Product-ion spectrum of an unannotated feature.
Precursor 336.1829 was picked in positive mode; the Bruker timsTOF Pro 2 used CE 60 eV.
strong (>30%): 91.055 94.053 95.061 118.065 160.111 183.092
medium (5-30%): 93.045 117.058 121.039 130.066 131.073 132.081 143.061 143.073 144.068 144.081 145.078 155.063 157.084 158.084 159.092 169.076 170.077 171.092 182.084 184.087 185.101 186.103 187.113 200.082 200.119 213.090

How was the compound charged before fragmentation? [M+H]+
Formula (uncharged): C19H21N5O
SMILES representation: CCCc1c(NC(=O)c2ccnnc2C)cnn1-c1ccccc1C
